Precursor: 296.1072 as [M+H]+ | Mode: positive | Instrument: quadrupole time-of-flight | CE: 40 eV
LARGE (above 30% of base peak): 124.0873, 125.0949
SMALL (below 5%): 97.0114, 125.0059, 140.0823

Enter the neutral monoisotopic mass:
295.0991
Possible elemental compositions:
C13H14F5NO (+1.2 ppm), C13H17N3O3S (+2.9 ppm), C10H16ClF2N5O (-4.1 ppm), C10H21N3O3S2 (-8.5 ppm); 34 CHNOPSFCl formulas within 10 ppm
Molecular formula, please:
C13H17N3O3S
What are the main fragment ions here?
124.0873 C6H10N3+
Structural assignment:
CCc1nnc(CS(=O)(=O)c2ccccc2OC)n1C
